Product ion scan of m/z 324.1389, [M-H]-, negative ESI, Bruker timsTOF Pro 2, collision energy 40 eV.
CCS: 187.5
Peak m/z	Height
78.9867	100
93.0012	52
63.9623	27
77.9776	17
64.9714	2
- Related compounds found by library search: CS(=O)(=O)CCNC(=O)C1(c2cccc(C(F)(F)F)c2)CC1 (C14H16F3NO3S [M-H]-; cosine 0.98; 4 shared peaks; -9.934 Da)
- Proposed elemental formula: C15H23N3O3S
- Report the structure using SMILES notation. CC1CCN(c2ccc(C(=O)NCCS(C)(=O)=O)cn2)CC1
